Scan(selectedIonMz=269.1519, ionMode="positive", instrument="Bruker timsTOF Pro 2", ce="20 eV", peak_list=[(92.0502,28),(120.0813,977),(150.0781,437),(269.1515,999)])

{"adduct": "[M+H]+", "formula": "C14H16N6", "smiles": "CCC(Nc1ncnc2c1ncn2C)c1ccccn1"}
